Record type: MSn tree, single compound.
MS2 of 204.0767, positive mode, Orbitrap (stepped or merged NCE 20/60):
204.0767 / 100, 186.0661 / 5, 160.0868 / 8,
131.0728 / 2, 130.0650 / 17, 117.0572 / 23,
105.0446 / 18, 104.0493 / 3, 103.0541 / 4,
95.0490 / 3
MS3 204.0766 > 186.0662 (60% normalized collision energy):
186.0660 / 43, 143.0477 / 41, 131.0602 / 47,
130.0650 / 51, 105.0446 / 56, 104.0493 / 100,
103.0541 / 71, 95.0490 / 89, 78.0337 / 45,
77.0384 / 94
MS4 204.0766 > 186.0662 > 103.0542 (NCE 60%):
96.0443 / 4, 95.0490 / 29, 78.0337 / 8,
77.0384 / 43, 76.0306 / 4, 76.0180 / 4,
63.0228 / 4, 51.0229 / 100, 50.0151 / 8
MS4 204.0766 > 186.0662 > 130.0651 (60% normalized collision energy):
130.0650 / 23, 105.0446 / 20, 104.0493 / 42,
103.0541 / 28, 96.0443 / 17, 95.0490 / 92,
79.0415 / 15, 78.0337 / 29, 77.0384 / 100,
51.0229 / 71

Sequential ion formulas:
C10H10N3O2+ -(H2O)-> C10H8N3O+ -(CN2O)-> C9H8N+
Question: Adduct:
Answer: [M+H]+
Question: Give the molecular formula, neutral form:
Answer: C10H9N3O2
Question: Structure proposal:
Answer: Cn1cc(C(=O)O)c(-c2ccncc2)n1
